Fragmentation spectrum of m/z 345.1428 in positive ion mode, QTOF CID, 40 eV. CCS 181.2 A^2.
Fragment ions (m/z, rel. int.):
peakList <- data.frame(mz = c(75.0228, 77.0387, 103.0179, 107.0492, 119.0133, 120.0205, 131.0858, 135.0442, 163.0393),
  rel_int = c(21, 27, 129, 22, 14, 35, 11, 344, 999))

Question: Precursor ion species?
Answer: [M+H]+
Question: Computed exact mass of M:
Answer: 344.1348
Question: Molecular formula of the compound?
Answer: C16H19F3N2O3
Question: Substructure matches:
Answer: ester, amide, methoxy, tertiary amine, benzene ring, piperazine, trifluoromethyl
Question: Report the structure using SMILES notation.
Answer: COC(=O)c1ccc(C(=O)N2CCN(C(C)C(F)(F)F)CC2)cc1
